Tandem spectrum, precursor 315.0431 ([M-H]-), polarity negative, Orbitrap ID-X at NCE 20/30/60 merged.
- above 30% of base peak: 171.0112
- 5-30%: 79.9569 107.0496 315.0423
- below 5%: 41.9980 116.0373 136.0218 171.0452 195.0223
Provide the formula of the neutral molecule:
C15H12N2O4S
Annotate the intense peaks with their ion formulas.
79.9569 O3S-
Predicted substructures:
sulfonamide; benzene ring
Compound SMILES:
Cc1ccc(S(=O)(=O)Nc2nc3ccccc3c(=O)o2)cc1
Compound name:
4-methyl-N-(4-oxo-4H-3,1-benzoxazin-2-yl)benzenesulfonamide
